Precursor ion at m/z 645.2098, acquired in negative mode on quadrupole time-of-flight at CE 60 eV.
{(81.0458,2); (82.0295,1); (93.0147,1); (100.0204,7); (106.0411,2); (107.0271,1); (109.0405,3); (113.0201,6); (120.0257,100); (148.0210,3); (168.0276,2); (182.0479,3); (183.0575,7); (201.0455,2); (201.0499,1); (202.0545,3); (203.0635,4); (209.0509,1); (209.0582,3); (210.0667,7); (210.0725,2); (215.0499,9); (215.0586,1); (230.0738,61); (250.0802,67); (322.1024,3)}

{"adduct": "[2M-H]-", "formula": "C15H15F2N3O3", "fragments": "250.0802 C12H10F2N3O-; 230.0738 C12H9FN3O-; 120.0257 C7H3FN-", "groups": "carboxylic acid; amide; benzene ring; pyrazole; aryl fluoride", "smiles": "Cn1cc(C(=O)N(CCC(=O)O)Cc2cccc(F)c2F)cn1"}
